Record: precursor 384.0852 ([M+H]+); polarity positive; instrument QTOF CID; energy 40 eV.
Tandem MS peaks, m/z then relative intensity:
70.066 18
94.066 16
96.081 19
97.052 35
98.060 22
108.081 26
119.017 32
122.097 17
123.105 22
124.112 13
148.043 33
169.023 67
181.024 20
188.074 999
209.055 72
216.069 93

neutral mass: 383.0774
precursor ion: C16H19FN3O3S2+
fragments: 216.069 C9H14NO3S+; 188.074 C8H14NO2S+; 169.023 C7H6FN2S+; 148.043 C5H10NO2S+; 119.017 C4H7O2S+; 97.052 C5H7NO+
formula: C16H18FN3O3S2
rdbe: 9
groups: amide, tertiary amine, benzene ring, thiazole, aryl fluoride
smiles: O=C(CN(C1CC1)C1CCS(=O)(=O)C1)Nc1nc2ccc(F)cc2s1
